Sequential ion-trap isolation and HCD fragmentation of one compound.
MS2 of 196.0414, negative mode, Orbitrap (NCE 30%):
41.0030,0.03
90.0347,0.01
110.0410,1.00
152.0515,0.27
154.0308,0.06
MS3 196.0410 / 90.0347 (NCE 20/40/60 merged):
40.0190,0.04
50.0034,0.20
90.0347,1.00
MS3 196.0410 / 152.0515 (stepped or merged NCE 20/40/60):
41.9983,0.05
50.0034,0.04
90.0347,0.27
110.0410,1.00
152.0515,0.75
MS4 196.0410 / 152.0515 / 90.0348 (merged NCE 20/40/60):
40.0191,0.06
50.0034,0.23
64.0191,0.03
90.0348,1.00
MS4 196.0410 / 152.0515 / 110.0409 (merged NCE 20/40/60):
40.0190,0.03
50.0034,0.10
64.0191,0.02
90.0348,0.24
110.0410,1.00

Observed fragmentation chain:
C9H7FNO3-, minus C3H3FO3 gives C6H4N-
C9H7FNO3-, minus CO2 gives C8H7FNO-, minus C2H3FO gives C6H4N-
C9H7FNO3-, minus CO2 gives C8H7FNO-, minus C2H2O gives C6H5FN-
Question: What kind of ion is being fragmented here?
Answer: [M-H]-
Question: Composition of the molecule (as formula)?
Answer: C9H8FNO3
Question: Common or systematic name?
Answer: 2-Acetamido-4-fluorobenzoic acid
Question: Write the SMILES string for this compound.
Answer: CC(=O)Nc1cc(F)ccc1C(=O)O
